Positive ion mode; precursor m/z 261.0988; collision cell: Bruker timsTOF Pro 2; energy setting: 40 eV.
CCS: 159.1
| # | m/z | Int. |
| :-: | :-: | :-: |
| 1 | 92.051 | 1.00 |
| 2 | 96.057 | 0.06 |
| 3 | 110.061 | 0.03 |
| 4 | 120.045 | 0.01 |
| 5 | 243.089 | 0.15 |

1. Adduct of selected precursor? [M+H]+
2. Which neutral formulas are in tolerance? C12H12N4O3 (+2.2 ppm), C9H19ClF2N2S (-4.0 ppm), C12H20O2S2 (+4.0 ppm), C7H13ClN8O (+5.5 ppm), C7H18FN2O5P (-8.5 ppm); 24 CHNOPSFCl formulas within 10 ppm
3. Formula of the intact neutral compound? C12H12N4O3
4. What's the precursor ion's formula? C12H13N4O3+
5. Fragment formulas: 243.089 C12H11N4O2+, 96.057 C4H6N3+, 92.051 C6H6N+
6. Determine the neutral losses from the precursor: H2O (water) to 243.089
7. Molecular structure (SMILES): Cc1cccc(C(=O)Nc2ccn(CC(=O)O)n2)n1
